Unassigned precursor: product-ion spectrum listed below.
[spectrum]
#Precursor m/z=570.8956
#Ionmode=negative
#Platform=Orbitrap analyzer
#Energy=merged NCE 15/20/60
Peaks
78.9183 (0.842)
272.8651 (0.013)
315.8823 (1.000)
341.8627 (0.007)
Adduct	[M-H]-
Formula	C16H8Br2F6N6O
Groups	urea; benzene ring; trifluoromethyl; aryl bromide
Smiles	O=C(Nc1cc(C(F)(F)F)cc(C(F)(F)F)c1)Nc1c(Br)cc(Br)cc1-c1nn[nH]n1
